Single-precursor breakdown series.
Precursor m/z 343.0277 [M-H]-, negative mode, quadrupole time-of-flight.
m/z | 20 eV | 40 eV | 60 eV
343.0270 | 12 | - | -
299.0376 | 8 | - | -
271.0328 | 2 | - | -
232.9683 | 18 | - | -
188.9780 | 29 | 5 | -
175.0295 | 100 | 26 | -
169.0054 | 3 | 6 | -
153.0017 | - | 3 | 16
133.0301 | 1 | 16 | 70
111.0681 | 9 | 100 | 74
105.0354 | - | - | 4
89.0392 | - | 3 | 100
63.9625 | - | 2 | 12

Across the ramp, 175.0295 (C4H7N4O2S-) is the base peak at the low end and 89.0392 (C7H5-) at the high end.
{"fragments": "232.9683 C8H6ClO4S-, 188.9780 C7H6ClO2S-, 175.0295 C4H7N4O2S-, 153.0017 C7H5O2S-, 133.0301 C8H5O2-, 111.0681 C4H7N4-, 89.0392 C7H5-, 63.9625 O2S-", "formula": "C12H13ClN4O4S", "smiles": "Cc1c(C(=O)O)cc(Cl)cc1S(=O)(=O)Nc1nnn(C)c1C", "name": "5-chloro-3-[(1,5-dimethyl-1H-1,2,3-triazol-4-yl)sulfamoyl]-2-methylbenzoic acid"}
